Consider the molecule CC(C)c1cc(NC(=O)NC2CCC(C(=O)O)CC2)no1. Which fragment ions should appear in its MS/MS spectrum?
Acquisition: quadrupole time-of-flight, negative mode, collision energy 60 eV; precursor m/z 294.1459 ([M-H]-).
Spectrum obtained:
# Abundant (above 30% of base peak)
142.0868
# Less abundant (5-30%)
124.0787
# Low abundance (below 5%)
117.0458
